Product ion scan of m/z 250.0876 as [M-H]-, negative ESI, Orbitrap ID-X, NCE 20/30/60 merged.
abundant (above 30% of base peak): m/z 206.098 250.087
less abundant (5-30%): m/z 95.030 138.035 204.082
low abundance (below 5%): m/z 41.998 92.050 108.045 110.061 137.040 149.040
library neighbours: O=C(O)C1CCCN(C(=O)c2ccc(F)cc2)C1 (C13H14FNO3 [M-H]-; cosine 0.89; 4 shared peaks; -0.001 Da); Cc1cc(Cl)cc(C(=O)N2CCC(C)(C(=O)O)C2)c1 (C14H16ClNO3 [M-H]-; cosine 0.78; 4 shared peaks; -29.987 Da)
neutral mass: 251.0958
formula: C13H14FNO3
diagnostic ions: 41.998 = cyanate
name: 1-(4-fluorobenzoyl)piperidine-4-carboxylic acid
smiles: C(=O)(c1ccc(F)cc1)N1CCC(C(=O)O)CC1
